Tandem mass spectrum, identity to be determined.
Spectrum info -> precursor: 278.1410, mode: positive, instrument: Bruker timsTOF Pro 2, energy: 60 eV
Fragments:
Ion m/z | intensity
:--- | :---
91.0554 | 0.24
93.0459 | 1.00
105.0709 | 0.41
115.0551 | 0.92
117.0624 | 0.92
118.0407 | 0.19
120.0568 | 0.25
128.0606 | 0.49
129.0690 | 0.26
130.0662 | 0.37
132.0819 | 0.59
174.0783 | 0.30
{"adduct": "[M+H]+", "formula": "C16H15N5", "smiles": "n1(-c2cncc(N3CCc4ccccc4C3)n2)cccn1"}
